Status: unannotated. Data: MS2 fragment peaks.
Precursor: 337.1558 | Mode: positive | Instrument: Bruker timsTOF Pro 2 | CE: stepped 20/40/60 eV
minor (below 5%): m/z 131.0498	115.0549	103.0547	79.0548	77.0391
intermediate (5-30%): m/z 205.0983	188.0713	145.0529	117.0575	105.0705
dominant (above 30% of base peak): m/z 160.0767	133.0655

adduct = [M+H]+
formula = C20H20N2O3
smiles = COc1ccc2[nH]cc(CC(=O)NC3CCc4c(O)cccc43)c2c1
